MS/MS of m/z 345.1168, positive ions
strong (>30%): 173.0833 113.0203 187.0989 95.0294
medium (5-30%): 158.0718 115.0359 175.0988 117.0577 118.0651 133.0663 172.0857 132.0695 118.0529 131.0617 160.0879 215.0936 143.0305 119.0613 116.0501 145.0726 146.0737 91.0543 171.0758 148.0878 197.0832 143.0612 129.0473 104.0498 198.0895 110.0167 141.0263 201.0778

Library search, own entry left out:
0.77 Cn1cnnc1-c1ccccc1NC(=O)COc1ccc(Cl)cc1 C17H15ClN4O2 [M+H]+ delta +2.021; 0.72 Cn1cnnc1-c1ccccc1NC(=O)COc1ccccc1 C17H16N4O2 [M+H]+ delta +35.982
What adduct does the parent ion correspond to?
[M+H]+
Enter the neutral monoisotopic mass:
344.1085
What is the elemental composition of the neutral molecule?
C17H14F2N4O2
Q: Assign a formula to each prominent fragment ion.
143.0305 C7H5F2O+, 118.0651 C8H8N+, 115.0359 C6H5F2+, 113.0203 C6H3F2+, 95.0294 C6H4F+
What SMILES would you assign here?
c1(NC(=O)COc2ccc(F)cc2F)ccccc1-c1nncn1C
Instrument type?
Bruker timsTOF Pro 2
Which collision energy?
60 eV
Collision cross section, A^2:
176.8
